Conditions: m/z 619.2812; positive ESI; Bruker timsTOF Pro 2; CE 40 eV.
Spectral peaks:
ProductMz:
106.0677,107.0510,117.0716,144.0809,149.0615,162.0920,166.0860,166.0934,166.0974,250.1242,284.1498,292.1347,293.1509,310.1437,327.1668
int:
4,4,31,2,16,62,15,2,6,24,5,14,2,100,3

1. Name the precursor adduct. [2M+H]+
2. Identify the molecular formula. C19H19NO3
3. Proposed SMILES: c1ccc2c(c1)CCC2C(=O)NC(CC(=O)O)c1ccccc1
